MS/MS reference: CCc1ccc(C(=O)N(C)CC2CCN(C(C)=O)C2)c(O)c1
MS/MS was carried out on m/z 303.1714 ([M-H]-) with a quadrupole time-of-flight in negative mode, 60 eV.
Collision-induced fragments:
high:
106.043 [C7H6O-]	121.066 [C8H9O-]
mid:
120.058 [C8H8O-]	144.045 [C9H6NO-]
low:
119.049 [C8H7O-]	178.087 [C10H12NO2-]
Ion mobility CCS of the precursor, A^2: 177.8
